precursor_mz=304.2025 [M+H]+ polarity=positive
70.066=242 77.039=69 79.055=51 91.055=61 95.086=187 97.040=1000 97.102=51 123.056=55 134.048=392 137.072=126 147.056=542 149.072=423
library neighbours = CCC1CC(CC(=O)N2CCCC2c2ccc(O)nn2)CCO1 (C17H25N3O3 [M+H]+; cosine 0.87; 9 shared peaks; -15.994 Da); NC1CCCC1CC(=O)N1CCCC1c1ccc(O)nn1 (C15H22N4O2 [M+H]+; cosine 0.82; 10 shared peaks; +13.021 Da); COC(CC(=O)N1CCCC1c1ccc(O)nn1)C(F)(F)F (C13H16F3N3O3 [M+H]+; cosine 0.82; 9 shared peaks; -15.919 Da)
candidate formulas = C10H25N9S (-0.5 ppm), C17H25N3O2 (+1.8 ppm), C14H26FN3O3 (-2.0 ppm), C14H29N3O2S (-9.3 ppm), C15H24F3N3 (+9.9 ppm); 10 CHNOPSFCl formulas within 10 ppm
formula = C17H25N3O2
groups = amide; pyrrolidine
smiles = CC1CCCCC1CC(=O)N1CCCC1c1ccc(O)nn1
instrument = Bruker timsTOF Pro 2
collision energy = 60 eV
ccs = 176.0
